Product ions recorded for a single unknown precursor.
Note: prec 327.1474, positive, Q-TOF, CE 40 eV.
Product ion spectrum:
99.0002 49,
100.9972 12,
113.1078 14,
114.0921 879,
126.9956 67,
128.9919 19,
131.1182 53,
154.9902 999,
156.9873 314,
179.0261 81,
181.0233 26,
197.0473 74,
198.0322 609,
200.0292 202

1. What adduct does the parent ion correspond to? [M+H]+
2. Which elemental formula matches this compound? C16H23ClN2O3
3. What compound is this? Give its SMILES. CC(C)Oc1ccc(Cl)cc1C(=O)NCCNC(=O)C(C)C
